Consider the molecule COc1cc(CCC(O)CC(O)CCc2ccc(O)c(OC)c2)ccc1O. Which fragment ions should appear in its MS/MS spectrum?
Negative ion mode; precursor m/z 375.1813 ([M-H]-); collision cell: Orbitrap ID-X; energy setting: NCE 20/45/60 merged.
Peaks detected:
- below 5%: 179.0708 165.0552 134.0369
- 5-30%: 122.0369 121.0291 109.0291
- above 30% of base peak: 375.1794 135.0448
